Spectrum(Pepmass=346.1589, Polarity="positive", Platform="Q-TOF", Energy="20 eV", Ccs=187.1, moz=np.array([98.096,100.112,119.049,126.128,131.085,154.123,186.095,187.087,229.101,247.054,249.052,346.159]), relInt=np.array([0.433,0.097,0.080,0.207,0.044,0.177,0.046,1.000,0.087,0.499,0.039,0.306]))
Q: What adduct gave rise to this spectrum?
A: [M+H]+
Q: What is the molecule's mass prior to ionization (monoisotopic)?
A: 345.1511
Q: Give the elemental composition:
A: C18H23N3O2S
Q: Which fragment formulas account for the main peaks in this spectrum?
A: 247.054 C12H11N2O2S+, 154.123 C9H16NO+, 126.128 C8H16N+, 100.112 C6H14N+, 98.096 C6H12N+
Q: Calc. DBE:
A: 9
Q: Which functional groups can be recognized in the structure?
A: amide, thioether, benzene ring, piperidine
Q: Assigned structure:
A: Cc1ccccc1-c1nnc(SC(C)C(=O)N2CCC(C)CC2)o1
